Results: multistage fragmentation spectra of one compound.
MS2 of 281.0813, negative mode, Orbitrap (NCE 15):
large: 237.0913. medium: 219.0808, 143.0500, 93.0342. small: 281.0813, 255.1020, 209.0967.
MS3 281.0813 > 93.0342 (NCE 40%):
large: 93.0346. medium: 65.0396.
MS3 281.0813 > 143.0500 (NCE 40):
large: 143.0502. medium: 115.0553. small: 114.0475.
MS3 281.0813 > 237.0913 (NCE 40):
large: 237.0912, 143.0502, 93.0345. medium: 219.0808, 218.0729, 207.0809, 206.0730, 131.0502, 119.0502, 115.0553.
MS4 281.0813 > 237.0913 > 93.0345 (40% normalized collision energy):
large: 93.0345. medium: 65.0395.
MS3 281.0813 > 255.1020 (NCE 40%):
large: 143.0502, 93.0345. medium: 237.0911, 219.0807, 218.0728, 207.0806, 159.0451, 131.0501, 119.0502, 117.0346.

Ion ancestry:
C17H13O4- -(C11H8O3)-> C6H5O-
C17H13O4- -(C7H6O3)-> C10H7O-
C17H13O4- -(CO2)-> C16H13O2- -(C10H8O)-> C6H5O-
Adduct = [M-H]-
Formula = C17H14O4
Class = Phenols / 1-hydroxy-2-unsubstituted benzenoids
Smiles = O=C1OC(c2ccc(O)cc2)C(O)=C1Cc1ccccc1
